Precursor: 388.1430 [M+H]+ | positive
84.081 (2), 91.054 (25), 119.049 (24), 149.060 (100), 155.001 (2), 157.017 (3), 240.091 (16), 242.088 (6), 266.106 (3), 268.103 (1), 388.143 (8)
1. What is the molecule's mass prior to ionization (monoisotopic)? 387.1350
2. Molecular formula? C20H22ClN3O3
3. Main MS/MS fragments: 266.106 C13H17ClN3O+, 240.091 C11H15ClN3O+, 149.060 C9H9O2+, 119.049 C8H7O+, 91.054 C7H7+
4. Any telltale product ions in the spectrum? 91.054 = benzyl/tropylium; 84.081 = tetrahydropyridinium (piperidine type)
5. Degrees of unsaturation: 11
6. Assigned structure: c1(NC(C)c2ccc3c(c2)OCO3)ncc(C(=O)N2CCCCC2)cc1Cl
7. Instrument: Bruker timsTOF Pro 2
8. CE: 20/40/60 eV combined
9. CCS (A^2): 197.2
